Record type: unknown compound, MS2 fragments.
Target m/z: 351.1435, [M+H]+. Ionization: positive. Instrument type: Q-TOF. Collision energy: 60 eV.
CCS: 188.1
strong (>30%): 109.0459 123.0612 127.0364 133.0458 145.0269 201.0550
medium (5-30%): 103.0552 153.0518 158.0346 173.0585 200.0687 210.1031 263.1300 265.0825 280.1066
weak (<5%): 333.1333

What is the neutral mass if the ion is [M+H]+? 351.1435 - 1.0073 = 350.1362 Da.
formula_candidates=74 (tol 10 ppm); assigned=C17H17F3N4O; error=+2.2 ppm; rdbe=10
Key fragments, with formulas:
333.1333 C17H16F3N4+, loss of water (H2O)
280.1066 C14H13F3N3+, loss of C3H5NO
210.1031 C13H12N3+, loss of C4H6F3NO
200.0687 C10H9F3N+, loss of C7H9N3O
173.0585 C9H8F3+, loss of C8H10N4O
158.0346 C8H4N3O+, loss of C9H14F3N
Each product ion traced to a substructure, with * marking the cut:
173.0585 *c1ccc(C(C)C(F)(F)F)cc1
The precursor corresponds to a C17H17F3N4O species with structure FC(F)(F)C(C)c1ccc(C(=O)Nc2cc(C)n(CCC#N)n2)cc1.
